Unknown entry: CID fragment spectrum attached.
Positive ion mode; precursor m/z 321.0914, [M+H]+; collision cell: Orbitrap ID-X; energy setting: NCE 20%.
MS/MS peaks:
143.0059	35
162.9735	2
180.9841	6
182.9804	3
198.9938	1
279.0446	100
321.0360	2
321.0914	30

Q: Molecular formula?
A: C15H14ClFN4O
Q: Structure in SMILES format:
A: n1(Cc2cccc(Cl)c2F)cnc2c(cnn2C(C)C)c1=O
